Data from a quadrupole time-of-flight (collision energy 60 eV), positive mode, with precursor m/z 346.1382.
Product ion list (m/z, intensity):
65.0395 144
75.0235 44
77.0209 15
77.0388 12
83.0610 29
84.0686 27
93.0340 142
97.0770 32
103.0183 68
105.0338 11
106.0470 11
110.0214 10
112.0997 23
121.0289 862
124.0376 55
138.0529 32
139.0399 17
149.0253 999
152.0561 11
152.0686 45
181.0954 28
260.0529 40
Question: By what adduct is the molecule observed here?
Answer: [M+H]+
Question: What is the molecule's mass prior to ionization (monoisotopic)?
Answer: 345.1300
Question: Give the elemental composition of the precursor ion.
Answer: C15H19F3N3O3+
Question: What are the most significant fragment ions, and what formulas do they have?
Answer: 260.0529 C11H9F3NO3+, 152.0686 C6H9F3N+, 138.0529 C5H7F3N+, 124.0376 C4H5F3N+, 121.0289 C7H5O2+, 103.0183 C7H3O+, 97.0770 C5H9N2+, 93.0340 C6H5O+
Question: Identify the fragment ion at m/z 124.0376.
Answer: C4H5F3N+
Question: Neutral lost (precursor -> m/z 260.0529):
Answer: C4H10N2
Question: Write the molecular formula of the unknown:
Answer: C15H18F3N3O3
Question: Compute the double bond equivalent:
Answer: 7
Question: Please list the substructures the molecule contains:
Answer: carboxylic acid; amide; secondary amine; tertiary amine; benzene ring; piperazine; trifluoromethyl
Question: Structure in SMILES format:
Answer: O=C(O)c1ccc(C(=O)NCC(N2CCNCC2)C(F)(F)F)cc1
